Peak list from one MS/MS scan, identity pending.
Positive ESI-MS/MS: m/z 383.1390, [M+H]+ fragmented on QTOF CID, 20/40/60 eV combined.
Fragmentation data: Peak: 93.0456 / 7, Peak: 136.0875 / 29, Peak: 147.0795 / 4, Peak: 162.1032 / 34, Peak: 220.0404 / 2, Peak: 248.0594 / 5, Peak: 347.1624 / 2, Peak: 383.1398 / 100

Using [M+H]+, the arithmetic 383.1390 - 1.0073 gives 382.1317 Da for M.
Formula: C19H19ClN6O, +2.2 ppm, RDBE 13 (one of 130 candidates at 10 ppm).
Annotated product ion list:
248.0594 C12H11ClN3O+, loss of C7H9N3
162.1032 C9H12N3+, loss of C10H8ClN3O
136.0875 C7H10N3+, loss of C12H10ClN3O
93.0456 C5H5N2+, loss of C14H15ClN4O
Substructure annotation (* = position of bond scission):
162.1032 *CCN(CC*)c1nccc(C)n1
93.0456 *c1nccc(C)n1
Name: 4-chloro-5-[4-(4-methylpyrimidin-2-yl)piperazin-1-yl]-2-phenyl-2,3-dihydropyridazin-3-one; Formula: C19H19ClN6O; SMILES: Cc1ccnc(N2CCN(c3cnn(-c4ccccc4)c(=O)c3Cl)CC2)n1
